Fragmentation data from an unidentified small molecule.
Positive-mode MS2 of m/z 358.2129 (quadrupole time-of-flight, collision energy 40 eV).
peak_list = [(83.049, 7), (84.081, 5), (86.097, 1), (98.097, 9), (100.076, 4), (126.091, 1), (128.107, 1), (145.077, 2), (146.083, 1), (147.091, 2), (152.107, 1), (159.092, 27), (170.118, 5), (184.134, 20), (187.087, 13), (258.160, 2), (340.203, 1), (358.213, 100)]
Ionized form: [M+H]+. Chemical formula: C20H27N3O3. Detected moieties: amide, benzene ring, morpholine, imidazole. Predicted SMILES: CCc1nc2ccccc2n1CC(=O)N1CC(C)(C)OC2(CCOC2)C1. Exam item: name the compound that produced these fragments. 1-{7,7-dimethyl-2,6-dioxa-9-azaspiro[4.5]decan-9-yl}-2-(2-ethyl-1H-1,3-benzodiazol-1-yl)ethan-1-one.
